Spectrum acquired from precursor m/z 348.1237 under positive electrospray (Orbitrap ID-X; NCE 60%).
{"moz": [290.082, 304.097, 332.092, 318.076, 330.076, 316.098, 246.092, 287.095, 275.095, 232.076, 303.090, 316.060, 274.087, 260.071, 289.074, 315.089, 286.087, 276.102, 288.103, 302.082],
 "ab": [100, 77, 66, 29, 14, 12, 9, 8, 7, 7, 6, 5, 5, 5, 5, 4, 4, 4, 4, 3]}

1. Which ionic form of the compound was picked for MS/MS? [M]+
2. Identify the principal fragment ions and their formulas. 332.092 C20H14NO4+; 318.076 C19H12NO4+; 316.098 C20H14NO3+; 304.097 C19H14NO3+; 290.082 C18H12NO3+
3. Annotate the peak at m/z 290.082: C18H12NO3+
4. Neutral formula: C21H18NO4+
5. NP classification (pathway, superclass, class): Alkaloids / Tyrosine alkaloids
6. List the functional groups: methoxy; benzene ring; pyridine
7. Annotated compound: chelerythrine
8. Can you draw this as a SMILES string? COc1ccc2c(c[n+](C)c3c4cc5c(cc4ccc23)OCO5)c1OC
9. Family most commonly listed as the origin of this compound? Papaveraceae
